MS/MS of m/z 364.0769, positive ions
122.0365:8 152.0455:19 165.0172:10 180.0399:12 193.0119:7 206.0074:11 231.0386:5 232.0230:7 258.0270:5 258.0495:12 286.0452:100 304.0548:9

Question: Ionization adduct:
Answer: [M+H]+
Question: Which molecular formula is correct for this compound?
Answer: C16H14FN3O4S
Question: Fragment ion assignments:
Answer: 286.0452 C14H9FN3OS+, 258.0495 C13H9FN3S+, 206.0074 C10H5FNOS+, 165.0172 C9H6FS+, 152.0455 C6H6N3O2+
Question: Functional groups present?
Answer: carboxylic acid, amide, methoxy, benzene ring, thiophene, pyrazole, aryl fluoride
Question: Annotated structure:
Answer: COCc1c(C(=O)Nc2ccn(CC(=O)O)n2)sc2cccc(F)c12
Question: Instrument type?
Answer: Bruker timsTOF Pro 2
Question: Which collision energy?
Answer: 40 eV
Question: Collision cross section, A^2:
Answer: 181.3
